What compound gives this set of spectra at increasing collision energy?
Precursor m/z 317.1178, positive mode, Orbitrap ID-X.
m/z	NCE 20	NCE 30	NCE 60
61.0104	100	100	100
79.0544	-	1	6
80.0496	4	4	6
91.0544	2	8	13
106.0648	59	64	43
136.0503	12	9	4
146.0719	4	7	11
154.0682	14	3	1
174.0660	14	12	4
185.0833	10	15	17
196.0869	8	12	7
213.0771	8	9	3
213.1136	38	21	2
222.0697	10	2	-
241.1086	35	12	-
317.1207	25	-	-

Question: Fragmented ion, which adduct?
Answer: [M+H]+
Question: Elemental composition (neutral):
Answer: C14H16N6OS
Question: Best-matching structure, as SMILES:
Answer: CSCCC(C(=O)Nc1ccn2nnnc2c1)n1cccc1
